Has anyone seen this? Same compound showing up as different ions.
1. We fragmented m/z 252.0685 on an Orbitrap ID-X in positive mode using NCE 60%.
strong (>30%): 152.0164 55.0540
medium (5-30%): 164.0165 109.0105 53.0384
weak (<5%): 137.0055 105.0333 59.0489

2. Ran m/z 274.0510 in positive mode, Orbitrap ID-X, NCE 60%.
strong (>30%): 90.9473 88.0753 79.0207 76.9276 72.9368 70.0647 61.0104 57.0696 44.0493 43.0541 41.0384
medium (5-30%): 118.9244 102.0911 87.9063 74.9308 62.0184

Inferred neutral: 251.0612 from 252.0685 as [M+H]+, 251.0618 from 274.0510 as [M+Na]+
{"formula": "C12H13NO3S", "fragments": "from the [M+Na]+ precursor, 57.0696 C4H9+, 43.0541 C3H7+, 41.0384 C3H5+", "smiles": "CC(C)C(C(=O)O)n1sc2ccccc2c1=O"}
